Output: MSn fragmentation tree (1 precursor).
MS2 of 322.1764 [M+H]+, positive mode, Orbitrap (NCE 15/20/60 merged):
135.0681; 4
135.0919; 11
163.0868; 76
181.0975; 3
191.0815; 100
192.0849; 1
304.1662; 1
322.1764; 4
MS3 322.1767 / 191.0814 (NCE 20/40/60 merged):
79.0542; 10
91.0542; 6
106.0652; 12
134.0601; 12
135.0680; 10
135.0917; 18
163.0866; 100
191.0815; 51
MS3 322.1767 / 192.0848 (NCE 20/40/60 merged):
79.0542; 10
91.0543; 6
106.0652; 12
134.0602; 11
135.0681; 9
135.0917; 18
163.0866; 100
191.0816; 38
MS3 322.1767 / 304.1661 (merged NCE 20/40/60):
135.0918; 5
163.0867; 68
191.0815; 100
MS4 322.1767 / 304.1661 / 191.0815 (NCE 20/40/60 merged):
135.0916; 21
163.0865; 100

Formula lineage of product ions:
C16H24N3O4+, minus C6H13NO2 gives C10H11N2O2+
C16H24N3O4+, minus H2O gives C16H22N3O3+, minus C6H11NO gives C10H11N2O2+
formula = C16H23N3O4
smiles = CCC(C)C(NC(=O)Cn1nc2c(cc1=O)CCCC2)C(=O)O
